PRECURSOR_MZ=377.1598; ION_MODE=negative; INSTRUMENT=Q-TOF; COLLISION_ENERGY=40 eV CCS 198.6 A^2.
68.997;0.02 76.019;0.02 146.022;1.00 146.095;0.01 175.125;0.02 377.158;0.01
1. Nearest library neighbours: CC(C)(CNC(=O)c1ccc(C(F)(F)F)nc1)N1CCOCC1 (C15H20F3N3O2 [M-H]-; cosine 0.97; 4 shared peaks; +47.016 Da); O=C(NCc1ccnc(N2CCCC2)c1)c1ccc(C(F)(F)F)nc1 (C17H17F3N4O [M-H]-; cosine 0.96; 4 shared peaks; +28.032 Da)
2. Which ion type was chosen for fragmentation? [M-H]-
3. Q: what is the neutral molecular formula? C19H21F3N4O
4. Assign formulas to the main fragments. 146.022 C6H3F3N-
5. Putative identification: N-{[6-(azepan-1-yl)pyridin-3-yl]methyl}-6-(trifluoromethyl)pyridine-3-carboxamide
6. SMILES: O=C(NCc1ccc(N2CCCCCC2)nc1)c1ccc(C(F)(F)F)nc1
